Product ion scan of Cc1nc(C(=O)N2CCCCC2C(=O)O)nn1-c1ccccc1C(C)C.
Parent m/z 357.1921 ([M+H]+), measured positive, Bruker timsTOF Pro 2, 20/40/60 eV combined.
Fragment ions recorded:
intense	228.114 [C13H14N3O+],311.187 [C18H23N4O+],357.192 [C19H25N4O3+]
moderate	91.055 [C7H7+],158.094,246.125
faint	84.082 [C5H10N+],115.055,119.062
